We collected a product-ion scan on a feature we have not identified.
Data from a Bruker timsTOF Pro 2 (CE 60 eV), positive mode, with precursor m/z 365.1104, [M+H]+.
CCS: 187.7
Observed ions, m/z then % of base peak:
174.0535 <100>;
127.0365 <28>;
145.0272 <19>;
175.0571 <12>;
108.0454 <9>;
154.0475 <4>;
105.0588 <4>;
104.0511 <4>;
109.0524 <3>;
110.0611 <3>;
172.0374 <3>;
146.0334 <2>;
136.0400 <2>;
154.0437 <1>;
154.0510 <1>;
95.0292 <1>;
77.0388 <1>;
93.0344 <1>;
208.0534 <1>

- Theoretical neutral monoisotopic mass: 364.1035
- Fragment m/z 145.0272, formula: C9H5O2+
- Elemental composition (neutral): C18H15F3N2O3
- Structure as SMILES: c1cc(O)ccc1NC(=O)C1CC(=O)N(c2cccc(C(F)(F)F)c2)C1
